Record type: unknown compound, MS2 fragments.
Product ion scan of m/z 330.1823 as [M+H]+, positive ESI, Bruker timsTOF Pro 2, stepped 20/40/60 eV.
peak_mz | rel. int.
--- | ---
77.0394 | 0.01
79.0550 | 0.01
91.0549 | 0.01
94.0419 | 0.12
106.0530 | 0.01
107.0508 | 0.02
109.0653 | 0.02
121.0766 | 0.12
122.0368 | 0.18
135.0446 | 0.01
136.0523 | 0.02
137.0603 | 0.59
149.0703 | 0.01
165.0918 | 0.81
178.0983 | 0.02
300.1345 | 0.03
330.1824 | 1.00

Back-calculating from [M+H]+, 330.1823 - 1.0073 yields a neutral mass of 329.1750 Da.
Formula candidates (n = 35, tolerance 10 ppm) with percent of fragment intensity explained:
C15H24FN3O4 -0.2 ppm, 100%
C11H23N9OS +1.2 ppm, 100%
C16H28NO4P -1.7 ppm, 100%
C18H23N3O3 +3.3 ppm, 100%
Rather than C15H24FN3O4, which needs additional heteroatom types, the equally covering C18H23N3O3 is selected (+3.3 ppm, RDBE 9).
The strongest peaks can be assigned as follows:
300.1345 C16H18N3O3+, loss of C2H6
165.0918 C10H13O2+, loss of C8H11N3O
137.0603 C8H9O2+, loss of C10H15N3O
121.0766 C7H9N2+, loss of C11H15NO3
Bond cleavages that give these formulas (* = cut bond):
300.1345 *Oc1cc(CNC(=O)C2CCn3ccnc3C2)ccc1OC
165.0918 *Cc1ccc(OC)c(OCC)c1
121.0766 *C1CCn2ccnc2C1
Candidate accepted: CCOc1cc(CNC(=O)C2CCn3ccnc3C2)ccc1OC, C18H23N3O3.
